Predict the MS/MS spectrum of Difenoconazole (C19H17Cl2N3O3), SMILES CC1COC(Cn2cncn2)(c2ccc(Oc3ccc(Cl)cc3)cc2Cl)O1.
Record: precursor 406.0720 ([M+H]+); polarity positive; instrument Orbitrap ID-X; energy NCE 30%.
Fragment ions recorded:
100.112:6 218.140:13 251.003:100 337.039:6
